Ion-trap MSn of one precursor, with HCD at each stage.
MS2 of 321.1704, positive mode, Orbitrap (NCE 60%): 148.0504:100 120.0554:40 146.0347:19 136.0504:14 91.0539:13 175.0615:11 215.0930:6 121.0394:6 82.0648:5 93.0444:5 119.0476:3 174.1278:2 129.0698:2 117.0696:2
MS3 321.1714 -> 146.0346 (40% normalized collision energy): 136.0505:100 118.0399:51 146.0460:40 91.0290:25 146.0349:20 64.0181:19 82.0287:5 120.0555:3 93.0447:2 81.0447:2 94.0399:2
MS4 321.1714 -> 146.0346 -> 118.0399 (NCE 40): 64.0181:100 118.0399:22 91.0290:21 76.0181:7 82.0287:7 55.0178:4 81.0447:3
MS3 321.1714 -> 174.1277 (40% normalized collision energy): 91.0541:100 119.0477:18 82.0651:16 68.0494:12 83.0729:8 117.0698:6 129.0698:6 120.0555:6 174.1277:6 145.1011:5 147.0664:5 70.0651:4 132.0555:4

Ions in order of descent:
C19H21N4O+ -(C12H17N)-> C7H4N3O+ -(CO)-> C6H4N3+
C19H21N4O+ -(C7H5N3O)-> C12H16N+
Q: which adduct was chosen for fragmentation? [M+H]+
Molecular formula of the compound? C19H20N4O
Candidate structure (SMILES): CC1CN(C(=O)c2cnc3nc[nH]c3c2)CCC1c1ccccc1
